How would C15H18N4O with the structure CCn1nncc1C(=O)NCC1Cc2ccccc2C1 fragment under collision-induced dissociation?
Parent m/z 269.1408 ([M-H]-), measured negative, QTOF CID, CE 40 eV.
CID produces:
68.0502 100% C4H6N-; 96.0563 59% C4H6N3-; 241.1096 42% C13H13N4O-
